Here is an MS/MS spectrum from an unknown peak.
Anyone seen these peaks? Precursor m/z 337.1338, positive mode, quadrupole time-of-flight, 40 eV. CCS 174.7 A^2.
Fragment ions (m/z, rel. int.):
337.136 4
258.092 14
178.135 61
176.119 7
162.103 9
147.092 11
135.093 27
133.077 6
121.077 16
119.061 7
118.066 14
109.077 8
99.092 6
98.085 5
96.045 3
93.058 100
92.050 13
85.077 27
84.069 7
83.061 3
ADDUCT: [M+H]+
NEUTRAL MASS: 336.1256
PRECURSOR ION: C15H21N4O3S+
FRAGMENTS: 258.092 C10H16N3O3S+; 178.135 C10H16N3+; 135.093 C8H11N2+; 121.077 C7H9N2+; 118.066 C8H8N+; 93.058 C6H7N+; 92.050 C6H6N+; 85.077 C4H9N2+
FORMULA: C15H20N4O3S
RDBE: 8
GROUPS: tertiary amine, sulfonamide, pyridine, piperazine
SMILES: Cc1conc1CS(=O)(=O)N1CCN(Cc2ccccn2)CC1
